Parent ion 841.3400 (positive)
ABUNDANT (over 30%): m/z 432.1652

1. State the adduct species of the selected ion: [2M+Na]+
2. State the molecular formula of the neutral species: C21H23N5O4
3. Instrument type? Bruker timsTOF Pro 2
4. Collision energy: stepped 20/40/60 eV
5. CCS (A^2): 272.6
